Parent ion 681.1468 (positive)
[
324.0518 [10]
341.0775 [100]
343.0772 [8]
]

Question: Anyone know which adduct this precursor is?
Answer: [2M+H]+
Question: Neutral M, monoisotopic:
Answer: 340.0693
Question: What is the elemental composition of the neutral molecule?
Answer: C15H14F2N2O3S
Question: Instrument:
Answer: Bruker timsTOF Pro 2
Question: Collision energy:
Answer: 20 eV
Question: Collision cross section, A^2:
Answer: 237.4
